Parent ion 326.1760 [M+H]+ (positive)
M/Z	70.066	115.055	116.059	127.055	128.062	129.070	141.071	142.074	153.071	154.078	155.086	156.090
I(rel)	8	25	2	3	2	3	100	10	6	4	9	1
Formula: C20H23NO3
Smiles: CC(CN(C(=O)CCc1ccc2ccccc2c1)C1CC1)C(=O)O
Instrument: Bruker timsTOF Pro 2
Collision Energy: 60 eV
Ccs: 170.2
